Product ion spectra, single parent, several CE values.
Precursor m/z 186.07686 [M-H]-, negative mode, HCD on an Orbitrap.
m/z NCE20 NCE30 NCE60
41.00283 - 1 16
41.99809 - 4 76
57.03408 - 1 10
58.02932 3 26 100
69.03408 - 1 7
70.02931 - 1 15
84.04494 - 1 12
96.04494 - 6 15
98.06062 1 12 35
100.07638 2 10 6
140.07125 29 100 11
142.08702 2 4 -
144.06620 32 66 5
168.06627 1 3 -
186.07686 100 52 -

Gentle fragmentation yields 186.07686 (C8H12NO4-) as the main ion, while stronger fragmentation makes 58.02932 (C2H4NO-) the main ion.
Determine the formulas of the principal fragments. 144.06620 C6H10NO3-, 140.07125 C7H10NO2-, 100.07638 C5H10NO-, 98.06062 C5H8NO-, 96.04494 C5H6NO-, 84.04494 C4H6NO-, 70.02931 C3H4NO-, 58.02932 C2H4NO-. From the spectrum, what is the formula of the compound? C8H13NO4. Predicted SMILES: CC(=O)N1CCCC(O)(C(=O)O)C1. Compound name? 1-acetyl-3-hydroxypiperidine-3-carboxylic acid.
